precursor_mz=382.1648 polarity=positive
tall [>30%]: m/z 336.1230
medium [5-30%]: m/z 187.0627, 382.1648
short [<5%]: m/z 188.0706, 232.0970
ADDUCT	[M+H]+
FORMULA	C22H23NO5
FRAGMENTS	336.1230 C20H18NO4+; 187.0627 C11H9NO2+
SMILES	c1ccc2c(=O)n(CCOCC)ccc2c1OCC(=O)c1ccc(OC)cc1
INSTRUMENT	Orbitrap ID-X
COLLISION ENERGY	30% (normalized)
